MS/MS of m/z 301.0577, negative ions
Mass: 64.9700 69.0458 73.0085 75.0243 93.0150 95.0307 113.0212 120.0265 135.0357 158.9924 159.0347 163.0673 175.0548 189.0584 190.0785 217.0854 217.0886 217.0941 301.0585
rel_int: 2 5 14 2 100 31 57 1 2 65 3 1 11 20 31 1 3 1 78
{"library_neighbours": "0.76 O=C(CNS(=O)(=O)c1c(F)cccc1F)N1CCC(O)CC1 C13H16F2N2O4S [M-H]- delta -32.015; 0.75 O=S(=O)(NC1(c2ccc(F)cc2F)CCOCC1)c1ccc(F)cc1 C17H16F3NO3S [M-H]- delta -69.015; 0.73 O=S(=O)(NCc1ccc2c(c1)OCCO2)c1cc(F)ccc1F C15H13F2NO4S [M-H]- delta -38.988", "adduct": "[M-H]-", "neutral_mass": "302.0649", "candidate_formulas": "C11H12F2N4O2S (+0.2 ppm), C6H13ClF2N8S (+3.1 ppm), C8H13F3N4O3S (-3.5 ppm), C9H18O9S (-7.2 ppm), C8H14Cl2F2N6 (+8.2 ppm); 59 CHNOPSFCl formulas within 10 ppm", "formula": "C11H12F2N4O2S", "fragments": "158.9924 C6H4FO2S-, 113.0212 C6H3F2-, 93.0150 C6H2F-", "smiles": "CCn1cnnc1CNS(=O)(=O)c1c(F)cccc1F", "instrument": "Bruker timsTOF Pro 2", "collision_energy": "20/40/60 eV combined", "ccs": "161.6"}
